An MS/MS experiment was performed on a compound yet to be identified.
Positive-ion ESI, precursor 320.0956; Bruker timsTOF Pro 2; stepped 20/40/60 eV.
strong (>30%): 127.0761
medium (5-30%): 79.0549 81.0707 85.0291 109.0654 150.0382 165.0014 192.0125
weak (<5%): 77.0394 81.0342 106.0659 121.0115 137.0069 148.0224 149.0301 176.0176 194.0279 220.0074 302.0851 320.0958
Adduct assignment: [M+H]+
Computed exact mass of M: 319.0878
Molecular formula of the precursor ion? C16H18NO4S+
Assign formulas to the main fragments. 192.0125 C9H6NO2S+, 127.0761 C7H11O2+, 85.0291 C4H5O2+
What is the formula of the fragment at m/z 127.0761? C7H11O2+
Anyone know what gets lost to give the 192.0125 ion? C7H12O2
Predicted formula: C16H17NO4S
Sum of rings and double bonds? 9
Substructures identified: carboxylic acid; amide; benzene ring; thiophene
Annotation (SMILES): O=C(CCC1CCCO1)Nc1ccc2sc(C(=O)O)cc2c1
Substance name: 5-[3-(oxolan-2-yl)propanamido]-1-benzothiophene-2-carboxylic acid
